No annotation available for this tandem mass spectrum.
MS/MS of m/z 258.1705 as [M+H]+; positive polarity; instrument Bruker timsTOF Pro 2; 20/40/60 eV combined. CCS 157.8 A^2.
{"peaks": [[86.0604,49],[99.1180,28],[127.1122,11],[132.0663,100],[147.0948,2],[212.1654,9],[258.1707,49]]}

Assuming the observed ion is [M+H]+, M is 258.1705 - 1.0073 = 257.1632 Da.
10 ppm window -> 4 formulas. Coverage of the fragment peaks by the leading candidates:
C13H23NO4 +2.0 ppm, 99%
C14H19N5 -3.2 ppm, 14%
C14H24FNS +7.3 ppm, 14%
C11H20FN5O -7.6 ppm, 49%
Fragment-based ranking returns C13H23NO4; error = +2.0 ppm, RDBE = 3.
Fragment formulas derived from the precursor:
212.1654 C12H22NO2+, loss of formic acid (or H2O + CO) (CH2O2)
132.0663 C5H10NO3+, loss of C8H14O
127.1122 C8H15O+, loss of C5H9NO3
99.1180 C7H15+, loss of C6H9NO4
86.0604 C4H8NO+, loss of C9H16O3
Portions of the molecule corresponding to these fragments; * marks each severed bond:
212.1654 *C1CN(C(=O)C(CCC)CCC)CCO1
132.0663 *N1CCOC(C(=O)O)C1
127.1122 *C(=O)C(CCC)CCC
99.1180 *C(CCC)CCC
Structure: CCCC(CCC)C(=O)N1CCOC(C(=O)O)C1 (C13H23NO4).
